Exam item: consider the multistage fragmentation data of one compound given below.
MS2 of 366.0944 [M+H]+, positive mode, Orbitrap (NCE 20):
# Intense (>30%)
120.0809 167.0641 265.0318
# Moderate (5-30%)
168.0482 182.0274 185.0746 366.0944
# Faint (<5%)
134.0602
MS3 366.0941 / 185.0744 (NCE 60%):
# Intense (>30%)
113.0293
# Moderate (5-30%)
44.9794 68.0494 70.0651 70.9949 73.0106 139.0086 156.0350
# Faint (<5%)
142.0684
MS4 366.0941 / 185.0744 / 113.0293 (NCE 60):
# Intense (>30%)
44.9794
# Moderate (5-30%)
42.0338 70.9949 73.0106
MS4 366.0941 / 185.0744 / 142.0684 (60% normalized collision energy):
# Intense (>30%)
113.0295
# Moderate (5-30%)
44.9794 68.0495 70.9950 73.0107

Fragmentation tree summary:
C16H20N3O3S2+, minus C8H7NO2S gives C8H13N2OS+, minus C3H6NO gives C5H7NS+
C16H20N3O3S2+, minus C8H7NO2S gives C8H13N2OS+, minus CHNO gives C7H12NS+
What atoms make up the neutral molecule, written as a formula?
C16H19N3O3S2
Write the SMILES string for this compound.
CCCc1nc(C)c(C(=O)NS(=O)(=O)N2CCc3ccccc32)s1
